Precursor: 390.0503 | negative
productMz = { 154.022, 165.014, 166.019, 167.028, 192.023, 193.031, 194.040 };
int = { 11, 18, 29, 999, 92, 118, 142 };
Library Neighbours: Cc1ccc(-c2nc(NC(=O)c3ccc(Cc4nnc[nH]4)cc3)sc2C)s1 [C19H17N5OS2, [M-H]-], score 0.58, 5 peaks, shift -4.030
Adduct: [M-H]-
Formula: C16H14FN5O2S2
Fragments: 167.028 C7H7N2OS-
Groups: amide; thioether; benzene ring; pyrimidine; aryl fluoride
Smiles: Cc1nc(SCc2nnc(C(=O)Nc3ccc(F)cc3)s2)nc(O)c1C
Instrument: Bruker timsTOF Pro 2
Collision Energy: 40 eV
Ccs: 191.6
